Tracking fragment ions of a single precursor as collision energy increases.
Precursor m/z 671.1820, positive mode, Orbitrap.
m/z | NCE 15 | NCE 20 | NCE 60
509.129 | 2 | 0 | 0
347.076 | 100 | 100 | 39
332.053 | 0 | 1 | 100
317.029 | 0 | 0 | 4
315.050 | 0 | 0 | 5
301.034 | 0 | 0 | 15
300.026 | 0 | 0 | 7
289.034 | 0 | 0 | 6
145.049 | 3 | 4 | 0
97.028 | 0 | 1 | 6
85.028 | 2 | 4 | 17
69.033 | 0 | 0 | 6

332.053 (C16H12O8+) becomes the base peak at high energy, while 347.076 (C17H15O8+) holds that role at low energy.
ADDUCT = [M+H]+
FRAGMENTS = 347.076 C17H15O8+; 332.053 C16H12O8+; 301.034 C15H9O7+; 85.028 C4H5O2+
FORMULA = C29H34O18
CLASS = Phenylpropanoids and polyketides / Flavonoids
SMILES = COc1cc(-c2oc3c(OC)c(O)cc(O)c3c(=O)c2OC2OC(CO)C(O)C(O)C2OC2OC(CO)C(O)C(O)C2O)ccc1O
NAME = Limocitrin 3-O-sophoroside
REPORTED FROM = Paeonia tenuifolia
